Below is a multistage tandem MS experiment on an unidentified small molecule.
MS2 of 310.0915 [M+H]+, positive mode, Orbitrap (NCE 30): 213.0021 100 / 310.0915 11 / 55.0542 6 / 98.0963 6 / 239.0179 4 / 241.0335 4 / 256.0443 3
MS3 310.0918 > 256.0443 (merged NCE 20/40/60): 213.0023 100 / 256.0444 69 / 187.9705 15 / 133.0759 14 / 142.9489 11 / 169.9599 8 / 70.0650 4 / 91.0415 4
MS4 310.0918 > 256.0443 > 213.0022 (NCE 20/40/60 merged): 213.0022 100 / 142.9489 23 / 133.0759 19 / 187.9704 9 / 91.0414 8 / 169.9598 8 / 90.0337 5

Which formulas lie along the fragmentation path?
C14H21BrN3+ -(C4H6)-> C10H15BrN3+ -(C2H5N)-> C8H10BrN2+
- Candidate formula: C14H20BrN3
- Best-matching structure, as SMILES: c1cc(N2CCN(CC3CC3)CC2)nc(C)c1Br
